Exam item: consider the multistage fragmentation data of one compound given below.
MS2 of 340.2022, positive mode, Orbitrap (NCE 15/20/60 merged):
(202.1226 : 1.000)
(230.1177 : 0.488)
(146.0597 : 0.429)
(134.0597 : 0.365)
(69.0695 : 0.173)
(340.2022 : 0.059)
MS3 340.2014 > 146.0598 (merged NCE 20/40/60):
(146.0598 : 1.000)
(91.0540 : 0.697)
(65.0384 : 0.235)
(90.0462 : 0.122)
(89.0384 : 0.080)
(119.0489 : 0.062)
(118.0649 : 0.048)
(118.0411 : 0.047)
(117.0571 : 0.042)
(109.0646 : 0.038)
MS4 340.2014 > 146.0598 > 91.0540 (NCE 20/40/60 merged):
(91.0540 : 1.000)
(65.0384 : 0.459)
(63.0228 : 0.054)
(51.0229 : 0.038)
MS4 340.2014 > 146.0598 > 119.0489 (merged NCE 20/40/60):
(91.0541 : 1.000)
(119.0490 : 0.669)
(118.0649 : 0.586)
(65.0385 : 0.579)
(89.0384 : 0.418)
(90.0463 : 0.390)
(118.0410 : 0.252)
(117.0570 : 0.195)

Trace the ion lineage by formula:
C20H26N3O2+ -(C11H18N2O)-> C9H8NO+ -(C2HNO)-> C7H7+
C20H26N3O2+ -(C11H18N2O)-> C9H8NO+ -(CHN)-> C8H7O+
Question: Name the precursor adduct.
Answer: [M+H]+
Question: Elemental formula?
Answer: C20H25N3O2
Question: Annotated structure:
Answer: CCC(C)C(C(=O)NCCn1cccc1)N1Cc2ccccc2C1=O
